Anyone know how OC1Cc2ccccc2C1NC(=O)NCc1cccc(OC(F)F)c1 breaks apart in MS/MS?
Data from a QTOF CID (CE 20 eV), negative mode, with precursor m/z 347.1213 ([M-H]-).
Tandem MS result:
strong (>30%): 198.0374 [C9H6F2NO2-] 130.0664 [C9H8N-] 329.1113 [C18H15F2N2O2-] 170.0434 [C8H6F2NO-] 120.0464
medium (5-30%): 148.0770 [C9H10NO-]
weak (<5%): 148.0436 174.0557 [C10H8NO2-] 319.1269 [C17H17F2N2O2-] 146.0598 [C9H8NO-] 347.1179
